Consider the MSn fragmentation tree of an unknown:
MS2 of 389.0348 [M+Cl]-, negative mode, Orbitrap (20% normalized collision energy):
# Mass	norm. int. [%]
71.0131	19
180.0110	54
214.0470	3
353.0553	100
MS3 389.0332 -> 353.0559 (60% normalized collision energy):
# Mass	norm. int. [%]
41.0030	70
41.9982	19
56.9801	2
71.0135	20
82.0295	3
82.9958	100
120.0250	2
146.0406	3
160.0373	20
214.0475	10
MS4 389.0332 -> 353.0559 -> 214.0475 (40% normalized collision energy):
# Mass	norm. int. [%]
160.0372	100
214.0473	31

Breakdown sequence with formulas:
C16H13ClF3N2O2S- -(ClH)-> C16H12F3N2O2S-
{"formula": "C16H13F3N2O2S", "smiles": "O=C(Nc1ccccc1C(F)(F)F)C1CN(C(=O)c2cccs2)C1"}
